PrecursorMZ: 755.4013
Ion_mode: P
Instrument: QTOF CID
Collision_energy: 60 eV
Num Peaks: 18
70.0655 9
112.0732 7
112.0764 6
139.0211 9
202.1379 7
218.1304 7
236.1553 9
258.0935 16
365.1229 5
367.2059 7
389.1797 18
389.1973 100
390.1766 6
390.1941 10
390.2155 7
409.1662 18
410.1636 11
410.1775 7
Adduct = [2M+Na]+
Formula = C21H26N4O2
Name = 3-phenyl-1-(4-{1H,4H,5H,6H,7H-pyrazolo[4,3-c]pyridine-5-carbonyl}piperidin-1-yl)propan-1-one
Smiles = O=C(CCc1ccccc1)N1CCC(C(=O)N2CCc3[nH]ncc3C2)CC1
